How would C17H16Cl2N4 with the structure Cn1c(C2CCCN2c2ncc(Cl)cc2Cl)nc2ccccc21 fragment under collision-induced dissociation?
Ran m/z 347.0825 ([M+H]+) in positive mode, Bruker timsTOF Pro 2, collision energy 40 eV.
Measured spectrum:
  215.0139=100 = C9H9Cl2N2+
  185.1075=72 = C12H13N2+
  133.0764=26 = C8H9N2+
  170.0840=13 = C11H10N2+
  172.9674=5 = C6H3Cl2N2+
  169.0765=5 = C11H9N2+
  145.9564=3 = C5H2Cl2N+
  174.9827=3 = C6H5Cl2N2+
  199.9907=2 = C8H6Cl2N2+
  173.1076=2 = C11H13N2+
